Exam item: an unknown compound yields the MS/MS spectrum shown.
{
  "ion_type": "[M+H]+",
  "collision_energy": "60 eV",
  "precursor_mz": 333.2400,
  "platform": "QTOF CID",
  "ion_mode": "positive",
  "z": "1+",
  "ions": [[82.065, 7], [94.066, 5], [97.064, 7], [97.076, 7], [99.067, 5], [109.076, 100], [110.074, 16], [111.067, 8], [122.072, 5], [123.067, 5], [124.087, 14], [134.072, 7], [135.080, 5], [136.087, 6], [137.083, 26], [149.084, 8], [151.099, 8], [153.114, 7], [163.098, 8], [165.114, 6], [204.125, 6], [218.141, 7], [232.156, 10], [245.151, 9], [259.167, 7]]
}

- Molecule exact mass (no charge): 332.2325
- Formula, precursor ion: C17H29N6O+
- Determine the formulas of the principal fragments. 245.151 C12H17N6+; 151.099 C7H11N4+; 149.084 C7H9N4+; 137.083 C6H9N4+; 109.076 C6H9N2+
- Can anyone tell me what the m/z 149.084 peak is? C7H9N4+
- Assign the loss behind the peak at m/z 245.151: C5H12O
- What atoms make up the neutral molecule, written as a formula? C17H28N6O
- From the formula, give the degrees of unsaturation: 7
- Identify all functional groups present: aniline nitrogen; morpholine; pyrazole
- Molecule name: 4-{5-[(3,5-dimethyl-1H-pyrazol-1-yl)methyl]-4-methyl-4H-1,2,4-triazol-3-yl}-2,2,6,6-tetramethylmorpholine
- Proposed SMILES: C(c1nnc(N2CC(C)(C)OC(C)(C)C2)n1C)n1nc(C)cc1C
